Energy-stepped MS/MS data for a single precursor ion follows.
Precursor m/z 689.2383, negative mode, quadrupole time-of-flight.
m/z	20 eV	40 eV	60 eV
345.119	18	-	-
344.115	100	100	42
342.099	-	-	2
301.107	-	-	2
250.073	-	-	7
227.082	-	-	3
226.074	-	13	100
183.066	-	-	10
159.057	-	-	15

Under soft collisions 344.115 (C19H14N5O2-) leads; under hard collisions 226.074 (C11H8N5O-) leads.
{"adduct": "[2M-H]-", "fragments": "344.115 C19H14N5O2-; 226.074 C11H8N5O-", "formula": "C19H15N5O2", "smiles": "O=c1[nH]c(NC2COc3ccccc32)nc2c1cnn2-c1ccccc1"}
